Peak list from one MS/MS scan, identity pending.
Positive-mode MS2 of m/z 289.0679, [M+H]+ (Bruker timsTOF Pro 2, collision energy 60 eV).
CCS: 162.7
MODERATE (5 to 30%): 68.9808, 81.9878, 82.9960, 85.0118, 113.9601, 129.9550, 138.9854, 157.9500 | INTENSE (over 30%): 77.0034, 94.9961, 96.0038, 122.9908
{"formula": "C11H16N2O3S2", "smiles": "CCN(C(=O)c1sc(S(N)(=O)=O)cc1C)C1CC1"}
